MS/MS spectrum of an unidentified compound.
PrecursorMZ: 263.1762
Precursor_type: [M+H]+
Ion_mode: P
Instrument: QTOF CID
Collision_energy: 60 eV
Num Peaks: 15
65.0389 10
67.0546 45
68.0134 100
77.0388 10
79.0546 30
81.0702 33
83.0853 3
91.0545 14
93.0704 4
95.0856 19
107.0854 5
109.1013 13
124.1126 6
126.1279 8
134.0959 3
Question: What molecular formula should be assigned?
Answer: C15H22N2O2
Question: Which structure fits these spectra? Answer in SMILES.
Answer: CC(C)c1cc(C(=O)N2CC3CCCCC3C2)on1
